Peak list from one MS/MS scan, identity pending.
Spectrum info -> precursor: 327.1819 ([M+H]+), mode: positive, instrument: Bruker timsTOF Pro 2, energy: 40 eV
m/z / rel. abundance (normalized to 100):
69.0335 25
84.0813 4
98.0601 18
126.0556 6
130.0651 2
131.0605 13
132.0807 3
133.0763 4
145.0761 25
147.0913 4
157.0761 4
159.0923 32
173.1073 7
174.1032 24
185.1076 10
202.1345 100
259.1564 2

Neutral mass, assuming [M+H]+: 327.1819 - 1.0073 = 326.1746 Da.
Accurate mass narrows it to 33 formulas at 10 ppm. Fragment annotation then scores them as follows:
C18H22N4O2 +1.1 ppm, 96%
C15H23FN4O3 -2.4 ppm, 91%
C11H19FN10O +5.8 ppm, 96%
Candidate C18H22N4O2 preferred (+1.1 ppm, RDBE 10); candidates such as C11H19FN10O achieve the same coverage only with more heteroatom kinds.
Fragments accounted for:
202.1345 C12H16N3+, loss of C6H7NO2
174.1032 C10H12N3+, loss of C8H11NO2
159.0923 C10H11N2+, loss of C8H12N2O2
145.0761 C9H9N2+, loss of C9H14N2O2
69.0335 C4H5O+, loss of C14H18N4O
Explained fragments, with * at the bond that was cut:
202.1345 *N1CCCN(c2ccccc2C#N)CC1
69.0335 *C(=O)C1CC1
Pretty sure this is N#Cc1ccccc1N1CCCN(C(=O)CNC(=O)C2CC2)CC1 - formula checks out as C18H22N4O2.
